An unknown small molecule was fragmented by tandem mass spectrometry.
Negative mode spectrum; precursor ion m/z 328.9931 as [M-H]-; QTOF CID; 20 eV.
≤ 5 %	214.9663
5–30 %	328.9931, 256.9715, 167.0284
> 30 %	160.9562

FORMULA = C13H12Cl2N2O2S
NAME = 2-(2,4-dichlorophenoxy)-N-(4-methyl-1,3-thiazol-5-yl)propanamide
SMILES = Cc1ncsc1NC(=O)C(C)Oc1ccc(Cl)cc1Cl
